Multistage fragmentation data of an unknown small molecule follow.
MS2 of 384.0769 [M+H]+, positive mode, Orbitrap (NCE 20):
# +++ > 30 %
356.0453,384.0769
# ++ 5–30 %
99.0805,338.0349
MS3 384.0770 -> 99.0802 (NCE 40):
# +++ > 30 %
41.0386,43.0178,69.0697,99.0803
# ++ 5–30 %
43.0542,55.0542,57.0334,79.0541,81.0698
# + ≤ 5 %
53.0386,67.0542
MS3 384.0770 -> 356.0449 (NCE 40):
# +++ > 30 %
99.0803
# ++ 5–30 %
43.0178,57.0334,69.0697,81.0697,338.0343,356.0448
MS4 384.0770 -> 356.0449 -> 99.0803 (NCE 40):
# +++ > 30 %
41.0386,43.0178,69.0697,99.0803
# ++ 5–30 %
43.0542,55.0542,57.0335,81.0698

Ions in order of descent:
C18H20Cl2NO4+ -(C12H9Cl2NO3)-> C6H11O+
C18H20Cl2NO4+ -(C2H4)-> C16H16Cl2NO4+ -(C10H5Cl2NO3)-> C6H11O+
Assigned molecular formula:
C18H19Cl2NO4
Elucidated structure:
CCOC(=O)c1cn(CC2CCOCC2)c2cc(Cl)cc(Cl)c2c1=O
